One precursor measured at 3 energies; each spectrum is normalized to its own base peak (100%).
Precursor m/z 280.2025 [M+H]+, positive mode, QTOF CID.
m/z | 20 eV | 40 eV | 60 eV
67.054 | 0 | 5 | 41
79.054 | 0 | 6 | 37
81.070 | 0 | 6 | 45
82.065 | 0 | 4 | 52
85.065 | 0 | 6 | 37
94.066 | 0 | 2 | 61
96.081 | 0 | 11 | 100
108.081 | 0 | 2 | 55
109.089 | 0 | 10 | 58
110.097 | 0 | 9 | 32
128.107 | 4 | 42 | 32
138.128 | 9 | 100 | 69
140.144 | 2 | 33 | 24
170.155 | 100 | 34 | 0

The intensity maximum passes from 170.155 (C10H20NO+) at low energy to 96.081 (C6H10N+) at high energy.
fragments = 170.155 C10H20NO+, 140.144 C9H18N+, 138.128 C9H16N+, 128.107 C7H14NO+, 110.097 C7H12N+, 109.089 C7H11N+, 108.081 C7H10N+, 96.081 C6H10N+
formula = C15H25N3O2
smiles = CCCC1(COC)CCCN1Cc1nc(C2CC2)no1
